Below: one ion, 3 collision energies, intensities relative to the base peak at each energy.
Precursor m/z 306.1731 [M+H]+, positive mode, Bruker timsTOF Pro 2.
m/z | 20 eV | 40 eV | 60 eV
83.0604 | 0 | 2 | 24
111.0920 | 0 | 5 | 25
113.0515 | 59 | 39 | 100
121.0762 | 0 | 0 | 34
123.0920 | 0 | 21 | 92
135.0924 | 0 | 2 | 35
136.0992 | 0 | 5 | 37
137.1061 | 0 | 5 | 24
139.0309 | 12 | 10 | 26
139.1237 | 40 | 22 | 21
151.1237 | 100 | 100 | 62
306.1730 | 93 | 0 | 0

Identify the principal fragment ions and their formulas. 139.1237 C8H15N2+, 139.0309 C6H4FN2O+, 137.1061 C8H13N2+, 123.0920 C7H11N2+, 121.0762 C7H9N2+, 113.0515 C5H6FN2+, 111.0920 C6H11N2+
Which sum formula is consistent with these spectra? C15H20FN5O
Molecular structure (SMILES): CCc1c(CNC(=O)Nc2ccncc2F)c(CC)nn1C
Proposed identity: 3-[(3,5-diethyl-1-methyl-1H-pyrazol-4-yl)methyl]-1-(3-fluoropyridin-4-yl)urea
